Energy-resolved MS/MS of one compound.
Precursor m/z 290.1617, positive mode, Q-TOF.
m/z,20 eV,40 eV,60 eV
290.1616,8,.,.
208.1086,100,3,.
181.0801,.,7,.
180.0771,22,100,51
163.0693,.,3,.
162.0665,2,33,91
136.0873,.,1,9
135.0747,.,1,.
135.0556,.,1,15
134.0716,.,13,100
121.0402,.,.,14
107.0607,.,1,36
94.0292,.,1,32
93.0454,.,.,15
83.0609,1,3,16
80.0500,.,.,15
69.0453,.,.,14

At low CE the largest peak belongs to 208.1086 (C10H14N3O2+); by high CE, 134.0716 (C7H8N3+) is largest.
Q: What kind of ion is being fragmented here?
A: [M+H]+
Q: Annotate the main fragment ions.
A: 208.1086 C10H14N3O2+; 180.0771 C8H10N3O2+; 162.0665 C8H8N3O+; 135.0556 C7H7N2O+; 134.0716 C7H8N3+; 121.0402 C6H5N2O+; 107.0607 C6H7N2+; 93.0454 C5H5N2+
Q: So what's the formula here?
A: C14H19N5O2
Q: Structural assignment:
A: CCOC(=O)c1cnc(NCCn2ccnc2C)nc1C
Q: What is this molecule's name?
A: ethyl 4-methyl-2-{[2-(2-methyl-1H-imidazol-1-yl)ethyl]amino}pyrimidine-5-carboxylate
